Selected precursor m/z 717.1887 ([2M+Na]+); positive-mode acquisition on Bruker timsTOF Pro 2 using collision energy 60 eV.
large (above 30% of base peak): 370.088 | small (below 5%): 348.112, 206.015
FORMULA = C18H18FNO3S
RDBE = 10
